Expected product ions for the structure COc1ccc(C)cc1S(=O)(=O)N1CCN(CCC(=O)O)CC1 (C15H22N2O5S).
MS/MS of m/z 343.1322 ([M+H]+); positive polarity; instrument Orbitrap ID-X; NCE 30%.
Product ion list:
ms2 <- data.frame(peak_mz = c(97.0757, 99.0913, 115.0624, 116.0703, 135.0802, 158.1046, 283.1113, 343.1323),
  rel = c(8, 25, 16, 8, 10, 5, 100, 10),
  annotation = c("C5H9N2+", "C5H11N2+", "C5H9NO2+", "C5H10NO2+", NA, "C7H14N2O2+", "C13H19N2O3S+", "C15H23N2O5S+"))
